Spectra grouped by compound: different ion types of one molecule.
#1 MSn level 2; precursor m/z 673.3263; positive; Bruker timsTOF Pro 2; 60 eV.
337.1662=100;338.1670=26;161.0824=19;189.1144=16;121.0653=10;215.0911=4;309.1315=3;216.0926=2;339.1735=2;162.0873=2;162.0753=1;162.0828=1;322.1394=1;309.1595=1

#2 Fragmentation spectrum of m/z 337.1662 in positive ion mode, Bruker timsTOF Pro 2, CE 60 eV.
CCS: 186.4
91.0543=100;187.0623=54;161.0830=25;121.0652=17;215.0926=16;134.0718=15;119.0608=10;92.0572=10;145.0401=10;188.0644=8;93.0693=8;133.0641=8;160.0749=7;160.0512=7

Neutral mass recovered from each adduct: 336.1595 from 673.3263 as [2M+H]+, 336.1589 from 337.1662 as [M+H]+.
Question: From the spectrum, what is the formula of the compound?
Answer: C19H20N4O2
Question: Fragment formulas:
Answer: from the [M+H]+ precursor, 215.0926 C11H11N4O+; 187.0623 C9H7N4O+; 161.0830 C8H9N4+; 121.0652 C8H9O+; 91.0543 C7H7+
Question: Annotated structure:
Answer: CCn1cnnc1-c1cccc(NC(=O)Cc2ccccc2OC)c1
Question: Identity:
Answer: N-[3-(4-ethyl-4H-1,2,4-triazol-3-yl)phenyl]-2-(2-methoxyphenyl)acetamide
